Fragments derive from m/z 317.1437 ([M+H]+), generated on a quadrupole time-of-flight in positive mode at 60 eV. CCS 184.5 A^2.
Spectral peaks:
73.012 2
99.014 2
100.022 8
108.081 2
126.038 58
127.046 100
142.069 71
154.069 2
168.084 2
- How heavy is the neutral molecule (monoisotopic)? 316.1358
- Top-ranked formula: C16H20N4OS
- Total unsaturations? 9
- What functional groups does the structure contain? amide; nitrile; thiazole
- Enter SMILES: Cc1nc(C(C)C)sc1C(C)N(C)C(=O)c1cc(C#N)c[nH]1
